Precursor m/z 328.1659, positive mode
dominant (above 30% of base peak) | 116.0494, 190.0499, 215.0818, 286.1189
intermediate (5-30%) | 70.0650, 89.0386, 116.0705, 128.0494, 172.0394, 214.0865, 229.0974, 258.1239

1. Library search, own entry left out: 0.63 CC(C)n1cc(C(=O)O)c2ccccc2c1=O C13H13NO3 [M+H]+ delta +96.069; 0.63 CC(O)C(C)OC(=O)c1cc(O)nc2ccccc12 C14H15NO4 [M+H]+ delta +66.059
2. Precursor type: [M+H]+
3. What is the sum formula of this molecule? C18H21N3O3
4. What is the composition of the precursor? C18H22N3O3+
5. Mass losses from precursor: C3H6 (propene) to 286.1189
6. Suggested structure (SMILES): N1CCCN(C(=O)c2cc3ccccc3nc2OCCC)CC1=O
7. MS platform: Orbitrap ID-X, MSn scans merged into one pseudo-MS2
8. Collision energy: stepped or merged NCE 20/30/40/60
